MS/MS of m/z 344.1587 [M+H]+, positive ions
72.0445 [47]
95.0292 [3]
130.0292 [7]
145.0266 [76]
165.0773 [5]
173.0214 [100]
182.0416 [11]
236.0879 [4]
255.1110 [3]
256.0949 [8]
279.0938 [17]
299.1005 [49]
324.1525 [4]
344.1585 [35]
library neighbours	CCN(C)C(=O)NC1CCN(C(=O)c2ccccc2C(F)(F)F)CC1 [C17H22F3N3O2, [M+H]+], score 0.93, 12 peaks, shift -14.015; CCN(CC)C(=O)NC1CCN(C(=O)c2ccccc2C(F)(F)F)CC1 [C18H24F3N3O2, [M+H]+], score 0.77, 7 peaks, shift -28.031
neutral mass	343.1508
formula	C16H20F3N3O2
name	3,3-dimethyl-1-{1-[2-(trifluoromethyl)benzoyl]piperidin-4-yl}urea
smiles	c1(C(=O)N2CCC(NC(=O)N(C)C)CC2)ccccc1C(F)(F)F
instrument	Bruker timsTOF Pro 2
collision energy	20/40/60 eV combined
ccs	170.0
